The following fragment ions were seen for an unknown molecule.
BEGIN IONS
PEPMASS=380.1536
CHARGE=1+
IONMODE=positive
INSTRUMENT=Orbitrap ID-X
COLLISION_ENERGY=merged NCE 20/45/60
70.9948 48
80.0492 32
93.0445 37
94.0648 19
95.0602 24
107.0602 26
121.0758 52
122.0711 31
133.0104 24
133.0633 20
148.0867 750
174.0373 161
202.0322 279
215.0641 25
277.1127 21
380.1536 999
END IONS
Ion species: [M+H]+
Which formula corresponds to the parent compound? C20H21N5OS
Q: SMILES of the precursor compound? Cc1ccc(N2CC(N(C)C(=O)c3sc(-c4ccccc4)nc3C)C2)nn1
